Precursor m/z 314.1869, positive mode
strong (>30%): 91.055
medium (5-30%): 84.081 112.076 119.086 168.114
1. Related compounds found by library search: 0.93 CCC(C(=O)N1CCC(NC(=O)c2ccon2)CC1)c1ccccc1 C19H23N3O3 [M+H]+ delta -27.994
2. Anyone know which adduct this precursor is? [M+H]+
3. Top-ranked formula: C18H23N3O2
4. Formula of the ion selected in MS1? C18H24N3O2+
5. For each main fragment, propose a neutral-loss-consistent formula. 168.114 C8H14N3O+, 119.086 C9H11+, 112.076 C6H10NO+, 91.055 C7H7+, 84.081 C5H10N+
6. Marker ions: 91.055 = benzyl/tropylium, 84.081 = tetrahydropyridinium (piperidine type)
7. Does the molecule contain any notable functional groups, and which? amide; benzene ring; piperidine
8. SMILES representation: CCC(C(=O)N1CCC(c2nc(C)no2)CC1)c1ccccc1
9. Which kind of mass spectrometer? Bruker timsTOF Pro 2
10. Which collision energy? 40 eV
11. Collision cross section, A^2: 177.4
